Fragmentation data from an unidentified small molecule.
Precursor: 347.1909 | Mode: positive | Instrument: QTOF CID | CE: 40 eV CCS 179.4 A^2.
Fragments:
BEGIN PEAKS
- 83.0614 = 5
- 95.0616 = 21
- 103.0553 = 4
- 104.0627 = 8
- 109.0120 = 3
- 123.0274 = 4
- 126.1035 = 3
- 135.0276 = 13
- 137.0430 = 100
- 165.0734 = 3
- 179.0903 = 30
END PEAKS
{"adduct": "[M+H]+", "formula": "C18H26N4OS", "smiles": "CC(C)Sc1ccc(C(C)NC(=O)N(C)Cc2cnn(C)c2)cc1", "name": "3-methyl-3-[(1-methyl-1H-pyrazol-4-yl)methyl]-1-{1-[4-(propan-2-ylsulfanyl)phenyl]ethyl}urea"}
